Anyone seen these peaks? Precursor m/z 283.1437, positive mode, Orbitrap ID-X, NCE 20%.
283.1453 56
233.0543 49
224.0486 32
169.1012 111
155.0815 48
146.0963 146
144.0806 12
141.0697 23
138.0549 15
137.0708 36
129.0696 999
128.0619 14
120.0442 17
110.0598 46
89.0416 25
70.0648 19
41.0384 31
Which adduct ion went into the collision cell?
[M+H]+
Formula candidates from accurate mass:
C7H16F2N8O2 (0.0 ppm), C17H18N2O2 (-1.4 ppm), C12H21F3N2S (-4.7 ppm); 12 CHNOPSFCl formulas within 5 ppm
What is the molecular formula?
C17H18N2O2
What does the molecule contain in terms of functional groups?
amide; benzene ring
Predicted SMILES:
O=C(NC1C2Cc3ccccc3C21)C1CC(C2CC2)=NO1
